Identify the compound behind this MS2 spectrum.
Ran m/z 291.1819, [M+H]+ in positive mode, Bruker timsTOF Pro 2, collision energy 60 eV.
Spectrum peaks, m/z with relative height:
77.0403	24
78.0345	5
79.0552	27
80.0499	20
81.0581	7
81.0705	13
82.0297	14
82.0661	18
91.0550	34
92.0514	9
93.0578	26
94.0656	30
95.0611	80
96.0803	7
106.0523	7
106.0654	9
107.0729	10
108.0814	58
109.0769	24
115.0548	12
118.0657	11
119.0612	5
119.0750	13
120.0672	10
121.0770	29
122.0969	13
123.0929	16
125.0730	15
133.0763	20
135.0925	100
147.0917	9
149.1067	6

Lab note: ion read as [M+H]+, so M = 291.1819 - 1.0073 = 290.1746 Da.
With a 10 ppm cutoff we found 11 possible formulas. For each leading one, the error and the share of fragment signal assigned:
C8H22N10S -1.2 ppm, 86%
C15H22N4O2 +1.2 ppm, 97%
C8H19FN10O +6.5 ppm, 95%
C13H21F3N4 +9.6 ppm, 85%
Tie-break: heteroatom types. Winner C15H22N4O2 (+1.2 ppm, RDBE 7); runner-up C8H19FN10O needs more element kinds.
So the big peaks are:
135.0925 C8H11N2+, loss of C7H12N2O2
121.0770 C7H9N2+, loss of C8H14N2O2
95.0611 C5H7N2+, loss of C10H16N2O2
94.0656 C6H8N+, loss of C9H15N3O2
93.0578 C6H7N+, loss of C9H16N3O2
Match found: C15H22N4O2 / CC(NCc1ccon1)c1cc(C2CCOCC2)nn1C
